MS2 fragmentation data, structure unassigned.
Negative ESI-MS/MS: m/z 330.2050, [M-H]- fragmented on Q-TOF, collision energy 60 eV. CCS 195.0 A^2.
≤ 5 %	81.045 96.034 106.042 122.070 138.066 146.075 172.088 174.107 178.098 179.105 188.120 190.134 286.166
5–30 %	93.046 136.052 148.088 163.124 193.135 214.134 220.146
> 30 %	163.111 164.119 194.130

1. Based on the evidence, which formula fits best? C16H25N7O
2. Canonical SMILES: n1c(N2CCC(Cc3nnn[nH]3)C2)cc(COC)nc1C(C)(C)C
